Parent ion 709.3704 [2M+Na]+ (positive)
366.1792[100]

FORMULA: C19H25N3O3
FRAGMENTS: 366.1792 C19H25N3NaO3+
INSTRUMENT: Bruker timsTOF Pro 2
COLLISION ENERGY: 20 eV
CCS: 271.7
